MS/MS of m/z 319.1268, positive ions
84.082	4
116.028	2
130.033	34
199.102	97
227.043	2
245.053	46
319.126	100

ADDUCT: [M+H]+
FORMULA: C12H22N4O2S2
FRAGMENTS: 245.053 C8H13N4OS2+, 199.102 C8H15N4S+, 130.033 C5H8NOS+
DIAGNOSTIC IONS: 84.082 = tetrahydropyridinium (piperidine type)
SMILES: Cc1nsc(NC2CCN(S(=O)(=O)C(C)(C)C)CC2)n1
INSTRUMENT: Bruker timsTOF Pro 2
COLLISION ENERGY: 20 eV
CCS: 166.8
